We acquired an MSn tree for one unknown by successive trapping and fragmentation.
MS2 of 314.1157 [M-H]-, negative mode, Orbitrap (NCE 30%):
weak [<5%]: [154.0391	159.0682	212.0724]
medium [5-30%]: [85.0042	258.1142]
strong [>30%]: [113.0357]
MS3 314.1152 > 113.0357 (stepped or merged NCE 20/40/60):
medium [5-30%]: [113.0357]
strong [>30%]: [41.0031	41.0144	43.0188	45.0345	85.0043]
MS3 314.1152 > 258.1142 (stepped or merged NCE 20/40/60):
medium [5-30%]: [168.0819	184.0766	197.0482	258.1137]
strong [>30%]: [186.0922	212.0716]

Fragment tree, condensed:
C16H16N3O4- -(C12H11NO2)-> C4H5N2O2-
C16H16N3O4- -(CN2O)-> C15H16NO3-
Q: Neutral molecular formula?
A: C16H17N3O4
Q: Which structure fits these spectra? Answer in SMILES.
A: CCOC(=O)C1=NNC2C(=O)N(c3cc(C)ccc3C)C(=O)C12
Q: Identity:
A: ethyl 5-(2,5-dimethylphenyl)-4,6-dioxo-1,3a,4,5,6,6a-hexahydropyrrolo[3,4-c]pyrazole-3-carboxylate
